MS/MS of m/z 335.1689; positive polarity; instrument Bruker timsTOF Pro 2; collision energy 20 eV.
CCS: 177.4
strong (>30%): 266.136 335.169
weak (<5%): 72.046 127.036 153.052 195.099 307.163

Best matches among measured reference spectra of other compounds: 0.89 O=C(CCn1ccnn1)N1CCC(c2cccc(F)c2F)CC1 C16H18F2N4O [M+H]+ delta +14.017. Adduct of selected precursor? [M+H]+. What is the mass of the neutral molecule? 334.1605. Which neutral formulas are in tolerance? C12H26N6OS2 (+2.0 ppm), C17H20F2N4O (+3.3 ppm), C15H26O8 (-3.4 ppm), C13H25F3O6 (+3.9 ppm), C8H24ClFN8O3 (-8.3 ppm); 36 CHNOPSFCl formulas within 10 ppm. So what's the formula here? C17H20F2N4O. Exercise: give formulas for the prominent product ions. 266.136 C15H18F2NO+; 195.099 C12H13F2+. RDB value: 9. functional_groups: amide, benzene ring, aryl fluoride. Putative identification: N-{[1-(2,6-difluorophenyl)cyclopentyl]methyl}-3-(1H-1,2,3-triazol-1-yl)propanamide. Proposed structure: C1CCCC1(CNC(=O)CCn1ccnn1)c1c(F)cccc1F.
